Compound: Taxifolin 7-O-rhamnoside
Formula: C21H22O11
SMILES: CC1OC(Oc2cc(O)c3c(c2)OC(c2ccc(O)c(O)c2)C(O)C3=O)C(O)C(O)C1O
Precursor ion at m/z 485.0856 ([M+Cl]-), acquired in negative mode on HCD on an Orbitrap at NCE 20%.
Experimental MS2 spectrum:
303.0499 100; 449.1071 37 [C21H21O11-]; 325.0553 6; 285.0388 5; 327.0706 3 [C14H15O9-]; 421.1128 3 [C20H21O10-]
